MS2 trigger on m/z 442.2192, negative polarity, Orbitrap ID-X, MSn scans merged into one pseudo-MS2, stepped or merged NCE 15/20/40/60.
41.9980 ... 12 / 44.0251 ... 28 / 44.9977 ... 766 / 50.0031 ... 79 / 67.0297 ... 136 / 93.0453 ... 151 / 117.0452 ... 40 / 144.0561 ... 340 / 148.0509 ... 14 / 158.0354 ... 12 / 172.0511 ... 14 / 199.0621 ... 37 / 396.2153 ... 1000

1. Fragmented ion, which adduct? [M+HCOO]-
2. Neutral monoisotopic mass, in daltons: 397.2226
3. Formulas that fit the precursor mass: C13H32FN9S2 (+1.0 ppm), C16H32FN3O7 (-3.6 ppm), C20H27N7O2 (-4.1 ppm); 27 CHNOPSFCl formulas within 5 ppm
4. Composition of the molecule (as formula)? C20H27N7O2
5. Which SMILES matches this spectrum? O=C(CN1CCN(C(=O)NCc2cccnc2-n2ccnc2)CC1)N1CCCC1
